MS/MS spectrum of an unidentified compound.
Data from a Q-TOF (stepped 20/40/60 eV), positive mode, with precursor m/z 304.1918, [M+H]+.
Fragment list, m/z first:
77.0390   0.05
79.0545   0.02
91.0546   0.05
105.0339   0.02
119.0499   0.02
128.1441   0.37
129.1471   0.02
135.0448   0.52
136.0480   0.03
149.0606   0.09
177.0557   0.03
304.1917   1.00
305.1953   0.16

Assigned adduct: [M+H]+. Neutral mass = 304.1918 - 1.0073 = 303.1845 Da.
Searched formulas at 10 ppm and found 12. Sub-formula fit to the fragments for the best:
C11H25N7OS +1.3 ppm, 35%
C18H25NO3 +3.6 ppm, 85%
C16H27F2NS +4.3 ppm, 37%
C16H22FN5 -4.6 ppm, 35%
For C18H25NO3, m/z 135.0448 corresponds to C8H7O2+; C16H27F2NS offers no such fragment.
In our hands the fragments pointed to C18H25NO3: +3.6 ppm, RDBE 7.
Peak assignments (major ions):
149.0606 C9H9O2+, loss of C9H17NO
135.0448 C8H7O2+, loss of C10H19NO
128.1441 C8H18N+, loss of C10H8O3
91.0546 C7H7+, loss of C11H19NO3; benzyl/tropylium
77.0390 C6H5+, loss of C12H21NO3; phenyl
Rough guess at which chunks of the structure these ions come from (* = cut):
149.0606 *CCc1cccc2c1OCO2
135.0448 *Cc1cccc2c1OCO2
128.1441 *N1CCCCC1CCC
We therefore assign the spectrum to CCCC1CCCCN1C(=O)CCc1cccc2c1OCO2, a compound of formula C18H25NO3.
